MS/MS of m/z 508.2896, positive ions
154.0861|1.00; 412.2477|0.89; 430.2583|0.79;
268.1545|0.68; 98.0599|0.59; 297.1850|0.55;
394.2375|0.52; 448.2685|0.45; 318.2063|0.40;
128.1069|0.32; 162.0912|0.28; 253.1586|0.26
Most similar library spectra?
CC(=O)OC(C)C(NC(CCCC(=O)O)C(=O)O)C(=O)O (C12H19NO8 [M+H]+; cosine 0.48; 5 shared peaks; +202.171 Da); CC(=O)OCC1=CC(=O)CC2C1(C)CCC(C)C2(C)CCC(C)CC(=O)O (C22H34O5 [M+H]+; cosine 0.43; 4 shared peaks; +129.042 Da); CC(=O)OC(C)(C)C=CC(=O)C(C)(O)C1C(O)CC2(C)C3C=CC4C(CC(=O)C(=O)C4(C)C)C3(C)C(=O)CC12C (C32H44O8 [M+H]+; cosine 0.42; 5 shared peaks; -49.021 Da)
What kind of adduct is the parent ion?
[M+H]+
Candidate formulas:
C21H42N5O7P (+0.3 ppm), C29H38FN5S (-1.7 ppm), C27H41NO8 (-1.8 ppm), C18H43F2N7O3S2 (-2.7 ppm), C28H37N5O4 (-4.4 ppm); 73 CHNOPSFCl formulas within 5 ppm
Which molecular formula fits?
C27H41NO8
What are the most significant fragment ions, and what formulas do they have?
430.2583 C25H36NO5+, 412.2477 C25H34NO4+, 268.1545 C14H22NO4+, 154.0861 C8H12NO2+, 98.0599 C5H8NO+
What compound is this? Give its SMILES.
CC(=O)OC(C)C=CC(=O)NC1CC(C)C(CC=C(C)C=CC2OC(C)(O)CC3(CO3)C2O)OC1C
Literature-reported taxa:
Burkholderia thailandensis
Which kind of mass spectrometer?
Orbitrap ID-X
Collision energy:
NCE 20%
